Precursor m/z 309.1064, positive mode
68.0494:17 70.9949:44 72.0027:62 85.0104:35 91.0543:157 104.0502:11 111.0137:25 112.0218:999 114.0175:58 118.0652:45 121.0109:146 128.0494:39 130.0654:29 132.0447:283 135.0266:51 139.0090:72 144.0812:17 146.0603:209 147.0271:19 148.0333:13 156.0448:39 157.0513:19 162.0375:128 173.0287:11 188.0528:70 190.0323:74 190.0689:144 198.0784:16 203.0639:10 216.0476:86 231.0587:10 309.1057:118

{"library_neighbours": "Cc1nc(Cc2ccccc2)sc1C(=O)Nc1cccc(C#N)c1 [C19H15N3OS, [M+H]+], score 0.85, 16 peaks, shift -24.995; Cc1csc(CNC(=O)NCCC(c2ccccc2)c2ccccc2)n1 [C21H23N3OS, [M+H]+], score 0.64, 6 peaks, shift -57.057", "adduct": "[M+H]+", "formula": "C18H16N2OS", "fragments": "190.0689 C11H12NS+; 112.0218 C5H6NS+; 91.0543 C7H7+", "smiles": "Cc1nc(Cc2ccccc2)sc1C(=O)Nc1ccccc1", "instrument": "Bruker timsTOF Pro 2", "collision_energy": "40 eV", "ccs": "174.3"}
